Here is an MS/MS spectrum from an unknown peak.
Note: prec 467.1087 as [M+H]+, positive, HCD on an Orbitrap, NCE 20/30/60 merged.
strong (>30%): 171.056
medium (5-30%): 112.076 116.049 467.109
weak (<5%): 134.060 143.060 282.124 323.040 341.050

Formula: C23H23BrN4O2
Class: Organoheterocyclic compounds > Piperidines > N-acylpiperidines
Groups: amide, benzene ring, pyridine, piperidine, aryl bromide
Name: N-(4-BROMO-2-METHYLPHENYL)-1-[1-(PYRIDIN-3-YL)-1H-PYRROLE-2-CARBONYL]PIPERIDINE-4-CARBOXAMIDE
Smiles: Cc1cc(Br)ccc1NC(=O)C1CCN(C(=O)c2cccn2-c2cccnc2)CC1
